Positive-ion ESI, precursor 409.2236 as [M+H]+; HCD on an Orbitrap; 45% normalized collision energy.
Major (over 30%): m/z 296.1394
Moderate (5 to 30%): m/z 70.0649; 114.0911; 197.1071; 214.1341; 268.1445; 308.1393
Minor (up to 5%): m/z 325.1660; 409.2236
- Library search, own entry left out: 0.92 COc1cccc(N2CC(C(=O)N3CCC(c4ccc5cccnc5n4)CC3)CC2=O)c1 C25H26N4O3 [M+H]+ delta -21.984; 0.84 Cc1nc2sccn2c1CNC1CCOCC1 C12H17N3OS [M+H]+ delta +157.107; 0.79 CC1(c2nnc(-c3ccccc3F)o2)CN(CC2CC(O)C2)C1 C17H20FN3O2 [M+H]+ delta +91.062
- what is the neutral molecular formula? C23H28N4O3
- Molecular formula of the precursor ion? C23H29N4O3+
- Hallmark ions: 70.0649 = pyrrolinium (proline/pyrrolidine immonium)
- Top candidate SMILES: O=C(C1CC(=O)N(C2CCOCC2)C1)N1CCC(c2ccc3cccnc3n2)CC1
